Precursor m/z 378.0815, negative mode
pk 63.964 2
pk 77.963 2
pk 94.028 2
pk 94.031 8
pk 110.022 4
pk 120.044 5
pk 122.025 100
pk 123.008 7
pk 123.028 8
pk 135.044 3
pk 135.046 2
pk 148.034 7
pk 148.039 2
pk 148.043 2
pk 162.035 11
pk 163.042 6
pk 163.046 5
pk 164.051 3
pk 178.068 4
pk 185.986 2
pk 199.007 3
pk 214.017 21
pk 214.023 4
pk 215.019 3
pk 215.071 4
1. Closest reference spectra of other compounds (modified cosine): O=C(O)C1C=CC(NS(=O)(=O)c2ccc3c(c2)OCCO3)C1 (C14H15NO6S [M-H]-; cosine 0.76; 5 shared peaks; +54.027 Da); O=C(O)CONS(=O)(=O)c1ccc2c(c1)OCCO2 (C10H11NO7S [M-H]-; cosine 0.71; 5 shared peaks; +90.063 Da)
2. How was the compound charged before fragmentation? [M-H]-
3. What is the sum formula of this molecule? C18H18FNO5S
4. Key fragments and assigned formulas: 178.068 C10H9FNO-, 164.051 C9H7FNO-, 148.034 C9H5FO-, 135.044 C8H7O2-
5. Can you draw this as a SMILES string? COc1cc2c(cc1F)CCC2NS(=O)(=O)c1ccc2c(c1)OCCO2
6. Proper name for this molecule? N-(5-fluoro-6-methoxy-2,3-dihydro-1H-inden-1-yl)-2,3-dihydro-1,4-benzodioxine-6-sulfonamide
7. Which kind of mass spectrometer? Bruker timsTOF Pro 2
8. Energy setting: 60 eV
9. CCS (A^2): 187.2
